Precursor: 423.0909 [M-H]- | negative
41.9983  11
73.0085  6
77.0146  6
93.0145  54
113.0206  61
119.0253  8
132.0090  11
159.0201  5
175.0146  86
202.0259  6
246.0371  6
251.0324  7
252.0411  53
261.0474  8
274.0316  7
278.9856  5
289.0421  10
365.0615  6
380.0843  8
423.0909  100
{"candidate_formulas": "C21H14F2N4O4 (-0.3 ppm), C13H25ClO13 (-0.5 ppm), C12H25FN2O9S2 (-0.9 ppm), C14H25ClF3N2O3PS (+4.2 ppm); 134 CHNOPSFCl formulas within 5 ppm", "formula": "C21H14F2N4O4", "fragments": "252.0411 C13H6N3O3-; 246.0371 C13H6F2NO2-; 202.0259 C9H4N3O3-; 132.0090 C7H2NO2-; 113.0206 C6H3F2-; 93.0145 C6H2F-; 73.0085 C6H-; 41.9983 CNO-", "smiles": "COc1ccc(-c2noc(-c3ccc(NC(=O)c4cc(F)cc(F)c4)cc3O)n2)cn1", "instrument": "Orbitrap ID-X", "collision_energy": "stepped or merged NCE 20/45/60"}
